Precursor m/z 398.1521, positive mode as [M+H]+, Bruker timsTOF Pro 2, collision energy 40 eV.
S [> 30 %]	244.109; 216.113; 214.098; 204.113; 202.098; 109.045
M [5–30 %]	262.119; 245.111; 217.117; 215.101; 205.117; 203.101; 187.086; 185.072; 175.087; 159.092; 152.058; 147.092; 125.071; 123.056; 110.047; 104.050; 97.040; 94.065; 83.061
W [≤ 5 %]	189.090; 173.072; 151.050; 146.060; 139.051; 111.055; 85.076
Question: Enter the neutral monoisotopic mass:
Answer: 397.1438
Question: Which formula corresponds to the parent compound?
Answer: C21H20FN3O4
Question: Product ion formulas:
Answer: 216.113 C12H14N3O+; 204.113 C11H14N3O+; 202.098 C11H12N3O+; 187.086 C11H11N2O+; 159.092 C10H11N2+; 147.092 C9H11N2+; 109.045 C7H6F+; 83.061 C4H7N2+
Question: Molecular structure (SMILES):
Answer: Cc1c(NC(=O)COC(=O)Cc2ccccc2F)c(=O)n(-c2ccccc2)n1C
